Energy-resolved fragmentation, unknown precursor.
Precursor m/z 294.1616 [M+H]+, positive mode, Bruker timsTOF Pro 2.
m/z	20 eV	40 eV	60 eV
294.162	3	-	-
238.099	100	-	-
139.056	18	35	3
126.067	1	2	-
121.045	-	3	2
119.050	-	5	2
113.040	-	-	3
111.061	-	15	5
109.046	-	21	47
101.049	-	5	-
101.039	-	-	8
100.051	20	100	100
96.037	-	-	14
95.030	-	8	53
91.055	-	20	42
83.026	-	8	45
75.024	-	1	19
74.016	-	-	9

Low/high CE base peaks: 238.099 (C11H13FN3O2+) / 100.051 (C3H6N3O+).
Annotate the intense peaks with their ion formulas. 238.099 C11H13FN3O2+, 139.056 C8H8FO+, 111.061 C7H8F+, 109.046 C7H6F+, 100.051 C3H6N3O+, 96.037 C6H5F+, 95.030 C6H4F+
So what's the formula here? C15H20FN3O2
Elucidated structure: Cc1nn(C(C)(C)C)c(=O)n1CCOc1ccccc1F
